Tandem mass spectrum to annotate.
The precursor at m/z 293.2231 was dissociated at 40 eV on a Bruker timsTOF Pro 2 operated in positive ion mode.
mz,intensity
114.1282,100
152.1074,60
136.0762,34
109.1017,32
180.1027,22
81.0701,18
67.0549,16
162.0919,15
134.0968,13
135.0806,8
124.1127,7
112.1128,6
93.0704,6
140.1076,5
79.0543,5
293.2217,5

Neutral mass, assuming [M+H]+: 293.2231 - 1.0073 = 292.2158 Da.
Mass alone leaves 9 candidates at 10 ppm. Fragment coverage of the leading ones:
C10H28N8S +0.2 ppm, 58%
C17H28N2O2 +2.6 ppm, 100%
C12H29ClN6 +5.5 ppm, 31%
C10H25FN8O +7.8 ppm, 53%
C12H26F2N6 -9.8 ppm, 52%
best_formula=C17H28N2O2 ppm_error=+2.6 rdbe=5
Observed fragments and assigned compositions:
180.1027 C10H14NO2+, loss of C7H15N
162.0919 C10H12NO+, loss of C7H17NO
152.1074 C9H14NO+, loss of C8H15NO
136.0762 C8H10NO+, loss of C9H19NO
134.0968 C9H12N+, loss of C8H17NO2
114.1282 C7H16N+, loss of C10H13NO2
109.1017 C8H13+, loss of C9H16N2O2
81.0701 C6H9+, loss of C11H20N2O2
67.0549 C5H7+, loss of C12H22N2O2
Matched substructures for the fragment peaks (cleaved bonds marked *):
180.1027 *C(=O)C1CC(=O)NC2CCCCC21
152.1074 *C1CC(=O)NC2CCCCC12
136.0762 *CC(=O)NC1CCCCC1*
114.1282 *N1CCCCCCC1
Verdict: O=C1CC(C(=O)N2CCCCCCC2)C2CCCCC2N1 (formula C17H28N2O2).
